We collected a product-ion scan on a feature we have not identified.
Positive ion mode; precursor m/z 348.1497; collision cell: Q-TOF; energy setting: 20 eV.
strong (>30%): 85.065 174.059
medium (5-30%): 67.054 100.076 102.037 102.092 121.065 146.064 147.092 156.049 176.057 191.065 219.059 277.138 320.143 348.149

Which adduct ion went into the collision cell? [M+H]+
Neutral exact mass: 347.1416
Any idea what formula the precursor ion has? C16H22N5O2S+
Major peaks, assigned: 174.059 C7H12NO2S+, 146.064 C6H12NOS+, 85.065 C5H9O+
Elemental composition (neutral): C16H21N5O2S
Canonical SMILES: C1COC(CNC(=O)CSc2nnnn2-c2cc(C)ccc2C)C1
